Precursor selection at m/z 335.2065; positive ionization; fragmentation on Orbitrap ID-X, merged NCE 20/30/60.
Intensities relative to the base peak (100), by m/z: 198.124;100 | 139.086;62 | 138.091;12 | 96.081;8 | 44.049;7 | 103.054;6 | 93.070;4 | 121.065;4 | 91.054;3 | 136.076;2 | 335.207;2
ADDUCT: [M+H]+
NEUTRAL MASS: 334.2005
FRAGMENTS: 198.124 C9H16N3O2+; 139.086 C7H11N2O+; 138.091 C8H12NO+; 96.081 C6H10N+; 44.049 C2H6N+
FORMULA: C17H26N4O3
RDBE: 7
GROUPS: amide, tertiary amine, urea, piperidine, pyrrolidine, furan
SMILES: CNC(=O)CN1CCC(NC(=O)N2CCC(c3ccco3)C2)CC1
